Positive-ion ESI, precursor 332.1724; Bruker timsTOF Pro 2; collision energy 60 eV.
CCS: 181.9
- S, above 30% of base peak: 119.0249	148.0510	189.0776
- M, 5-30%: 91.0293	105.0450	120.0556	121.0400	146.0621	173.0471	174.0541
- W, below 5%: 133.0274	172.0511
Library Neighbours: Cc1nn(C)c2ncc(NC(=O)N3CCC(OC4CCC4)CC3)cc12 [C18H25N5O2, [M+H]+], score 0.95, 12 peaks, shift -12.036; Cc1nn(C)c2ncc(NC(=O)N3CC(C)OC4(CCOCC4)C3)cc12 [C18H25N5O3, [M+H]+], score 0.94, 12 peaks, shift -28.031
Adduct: [M+H]+
Formula: C16H21N5O3
Precursor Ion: C16H22N5O3+
Fragments: 173.0471 C8H5N4O+; 172.0511 C9H6N3O+; 121.0400 C6H5N2O+
Smiles: Cc1nn(C)c2ncc(NC(=O)N3CCOC4(CCOC4)C3)cc12
